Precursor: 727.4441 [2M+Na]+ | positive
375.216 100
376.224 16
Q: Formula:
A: C21H28N4O
Q: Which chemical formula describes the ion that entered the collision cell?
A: C42H56N8NaO2+
Q: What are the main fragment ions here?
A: 375.216 C21H28N4NaO+
Q: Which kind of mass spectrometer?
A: Bruker timsTOF Pro 2
Q: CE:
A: 20/40/60 eV combined
Q: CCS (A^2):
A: 290.5
